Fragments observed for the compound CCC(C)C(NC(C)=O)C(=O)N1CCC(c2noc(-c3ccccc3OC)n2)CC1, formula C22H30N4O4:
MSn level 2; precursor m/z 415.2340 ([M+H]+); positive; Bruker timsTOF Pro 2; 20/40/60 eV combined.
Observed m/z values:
mz[77.0390]=25 = C6H5+
mz[86.0969]=69 = C5H12N+
mz[127.0875]=21 = C6H11N2O+
mz[128.1078]=65 = C7H14NO+
mz[135.0451]=503
mz[260.1408]=999 = C14H18N3O2+
CCS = 196.0
